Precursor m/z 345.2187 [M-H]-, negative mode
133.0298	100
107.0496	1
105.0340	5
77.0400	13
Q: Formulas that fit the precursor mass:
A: C20H30N2O3 (+1.0 ppm), C13H30N8OS (-1.0 ppm), C14H31N6O2P (+3.9 ppm), C15H28F2N6O (-9.5 ppm); 18 CHNOPSFCl formulas within 10 ppm
Q: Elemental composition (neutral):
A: C20H30N2O3
Q: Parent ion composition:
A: C20H29N2O3-
Q: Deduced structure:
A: O=C(Cc1ccccc1O)N1CCC(CCCN2CCOCC2)CC1
Q: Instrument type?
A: Bruker timsTOF Pro 2
Q: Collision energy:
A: 60 eV
Q: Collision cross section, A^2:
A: 190.3
